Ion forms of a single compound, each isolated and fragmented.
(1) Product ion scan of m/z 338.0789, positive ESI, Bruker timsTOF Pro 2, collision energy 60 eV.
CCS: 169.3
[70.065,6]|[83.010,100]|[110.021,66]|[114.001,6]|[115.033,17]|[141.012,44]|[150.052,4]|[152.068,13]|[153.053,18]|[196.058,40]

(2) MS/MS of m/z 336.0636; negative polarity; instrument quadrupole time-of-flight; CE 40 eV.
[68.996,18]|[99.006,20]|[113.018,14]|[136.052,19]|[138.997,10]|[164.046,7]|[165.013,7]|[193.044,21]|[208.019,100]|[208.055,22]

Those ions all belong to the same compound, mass 337.0716 from 338.0789 as [M+H]+, 337.0709 from 336.0636 as [M-H]-.
formula: C12H14F3N3O3S
fragments: from the [M-H]- precursor, 208.055 C9H10N3OS-, 208.019 C8H6N3O2S-, 193.044 C9H9N2OS-, 99.006 C2H2F3O-, 68.996 CF3-
smiles: Cc1csc(NC(=O)C2CCCN2C(=O)OCC(F)(F)F)n1
name: 2,2,2-trifluoroethyl 2-[(4-methyl-1,3-thiazol-2-yl)carbamoyl]pyrrolidine-1-carboxylate
